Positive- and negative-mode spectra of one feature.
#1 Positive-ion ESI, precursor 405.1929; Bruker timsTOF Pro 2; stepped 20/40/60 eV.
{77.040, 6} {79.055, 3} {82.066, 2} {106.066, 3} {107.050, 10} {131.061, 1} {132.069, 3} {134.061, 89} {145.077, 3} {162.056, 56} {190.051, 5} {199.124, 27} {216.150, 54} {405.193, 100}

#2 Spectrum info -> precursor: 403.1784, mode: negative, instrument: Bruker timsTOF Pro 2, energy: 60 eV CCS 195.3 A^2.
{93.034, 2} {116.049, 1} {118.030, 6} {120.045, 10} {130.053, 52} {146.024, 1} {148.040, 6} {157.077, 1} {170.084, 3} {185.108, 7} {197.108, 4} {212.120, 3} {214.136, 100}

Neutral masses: 404.1856 from 405.1929 as [M+H]+, 404.1857 from 403.1784 as [M-H]-.
Q: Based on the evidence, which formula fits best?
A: C23H24N4O3
Q: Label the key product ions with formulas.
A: from the [M+H]+ precursor, 216.150 C13H18N3+, 199.124 C13H15N2+, 162.056 C9H8NO2+, 134.061 C8H8NO+, 107.050 C7H7O+
Q: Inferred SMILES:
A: O=C(CN1C(=O)COc2ccccc21)N1CCC(Cc2nc3ccccc3[nH]2)CC1
